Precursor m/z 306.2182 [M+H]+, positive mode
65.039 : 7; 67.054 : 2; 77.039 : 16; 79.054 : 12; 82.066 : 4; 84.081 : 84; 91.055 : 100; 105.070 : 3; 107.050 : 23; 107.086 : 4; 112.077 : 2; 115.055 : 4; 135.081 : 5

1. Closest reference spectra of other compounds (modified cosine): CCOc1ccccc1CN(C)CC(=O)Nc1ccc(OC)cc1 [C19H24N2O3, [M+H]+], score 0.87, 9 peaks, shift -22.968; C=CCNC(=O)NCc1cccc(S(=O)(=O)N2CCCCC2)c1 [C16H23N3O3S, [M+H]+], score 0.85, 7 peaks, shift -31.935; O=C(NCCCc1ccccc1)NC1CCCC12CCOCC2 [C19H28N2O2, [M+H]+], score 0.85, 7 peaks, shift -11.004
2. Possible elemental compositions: C10H27N9S (-0.3 ppm), C17H27N3O2 (+2.0 ppm), C16H32ClNO2 (-4.0 ppm), C14H31N3O2S (-9.1 ppm), C15H26F3N3 (+10.0 ppm); 10 CHNOPSFCl formulas within 10 ppm
3. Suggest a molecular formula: C17H27N3O2
4. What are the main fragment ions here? 135.081 C9H11O+, 107.086 C8H11+, 107.050 C7H7O+, 91.055 C7H7+, 84.081 C5H10N+, 79.054 C6H7+, 77.039 C6H5+, 65.039 C5H5+
5. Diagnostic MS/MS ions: 91.055 = benzyl/tropylium, 84.081 = tetrahydropyridinium (piperidine type), 77.039 = phenyl
6. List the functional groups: tertiary amine; urea; benzene ring; piperidine
7. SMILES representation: N(Cc1ccccc1OCC)C(=O)N1CCCC(N(C)C)C1
8. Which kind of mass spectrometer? Bruker timsTOF Pro 2
9. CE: 60 eV
10. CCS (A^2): 170.6
